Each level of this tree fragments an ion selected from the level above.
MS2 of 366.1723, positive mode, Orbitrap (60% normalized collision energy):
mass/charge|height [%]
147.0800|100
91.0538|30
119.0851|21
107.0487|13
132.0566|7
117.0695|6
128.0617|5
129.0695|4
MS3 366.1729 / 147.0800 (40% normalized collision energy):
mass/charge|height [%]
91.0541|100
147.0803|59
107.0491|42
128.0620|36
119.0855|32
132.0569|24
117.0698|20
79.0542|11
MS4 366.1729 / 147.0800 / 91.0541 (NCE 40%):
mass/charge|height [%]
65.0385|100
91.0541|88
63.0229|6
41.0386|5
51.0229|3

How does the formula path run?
C19H28NO4S+, minus C9H17NO3S gives C10H11O+, minus C3H4O gives C7H7+
1. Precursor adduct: [M+H]+
2. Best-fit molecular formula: C19H27NO4S
3. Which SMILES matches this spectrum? CCOC1CC2(CCN(S(=O)(=O)CCc3ccc4c(c3)CCO4)C2)C1
